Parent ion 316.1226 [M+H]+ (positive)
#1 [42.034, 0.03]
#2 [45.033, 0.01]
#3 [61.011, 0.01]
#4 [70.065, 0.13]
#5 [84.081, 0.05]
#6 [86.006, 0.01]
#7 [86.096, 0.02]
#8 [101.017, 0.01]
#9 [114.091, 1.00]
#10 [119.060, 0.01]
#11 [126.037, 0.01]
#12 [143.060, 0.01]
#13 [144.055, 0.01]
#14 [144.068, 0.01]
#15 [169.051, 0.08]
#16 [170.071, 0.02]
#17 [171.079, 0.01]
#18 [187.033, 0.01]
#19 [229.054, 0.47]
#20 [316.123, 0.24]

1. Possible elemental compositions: C15H17N5OS (-0.2 ppm), C14H19ClFN3O2 (+1.1 ppm), C7H19ClFN9S (-1.1 ppm), C10H21NO10 (-3.9 ppm); 21 CHNOPSFCl formulas within 5 ppm
2. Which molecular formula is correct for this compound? C15H17N5OS
3. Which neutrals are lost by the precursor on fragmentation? C4H9NO (morpholine) to 229.054
4. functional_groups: tertiary amine; thioether; benzene ring; indole; morpholine
5. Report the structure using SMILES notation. c1ccc2c(c1)[nH]c1nc(SCCN3CCOCC3)nnc12
6. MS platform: Orbitrap ID-X
7. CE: merged NCE 20/30/60
